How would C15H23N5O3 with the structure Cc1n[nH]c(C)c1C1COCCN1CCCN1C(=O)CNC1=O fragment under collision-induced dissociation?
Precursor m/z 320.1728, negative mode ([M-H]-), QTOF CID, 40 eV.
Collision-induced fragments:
- Minor (up to 5%): 107.059 182.093 [C8H12N3O2-] 224.102 [C10H14N3O3-] 320.172 [C15H22N5O3-]
- Intermediate (5 to 30%): 99.019 [C3H3N2O2-] 224.107
- Dominant (over 30%): 136.063 137.072 [C7H9N2O-]
Ion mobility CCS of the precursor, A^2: 167.3
